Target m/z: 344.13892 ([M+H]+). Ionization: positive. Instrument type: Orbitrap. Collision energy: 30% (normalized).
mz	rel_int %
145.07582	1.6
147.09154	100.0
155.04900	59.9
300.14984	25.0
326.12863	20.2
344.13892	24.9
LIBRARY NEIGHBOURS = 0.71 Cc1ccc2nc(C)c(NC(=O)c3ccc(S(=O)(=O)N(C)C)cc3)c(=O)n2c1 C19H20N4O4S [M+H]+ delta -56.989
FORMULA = C21H17N3O2
SMILES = Cc1nc2cccc(C)n2c(=O)c1NC(=O)c1ccc2ccccc2c1
